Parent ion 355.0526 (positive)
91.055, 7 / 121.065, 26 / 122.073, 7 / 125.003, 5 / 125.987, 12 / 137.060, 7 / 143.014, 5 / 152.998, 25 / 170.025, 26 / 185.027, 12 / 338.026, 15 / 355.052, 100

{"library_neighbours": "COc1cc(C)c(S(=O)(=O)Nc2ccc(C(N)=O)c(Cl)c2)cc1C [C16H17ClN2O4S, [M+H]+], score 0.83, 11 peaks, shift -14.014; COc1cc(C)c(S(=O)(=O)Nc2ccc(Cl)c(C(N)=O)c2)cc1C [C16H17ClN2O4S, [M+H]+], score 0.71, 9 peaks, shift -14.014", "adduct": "[M+H]+", "formula": "C15H15ClN2O4S", "neutral_losses": "H3N (ammonia) to 338.026", "smiles": "COc1ccc(S(=O)(=O)Nc2ccc(C(N)=O)c(Cl)c2)c(C)c1", "name": "2-chloro-4-(4-methoxy-2-methylbenzenesulfonamido)benzamide", "instrument": "Bruker timsTOF Pro 2", "collision_energy": "stepped 20/40/60 eV", "ccs": "184.3"}
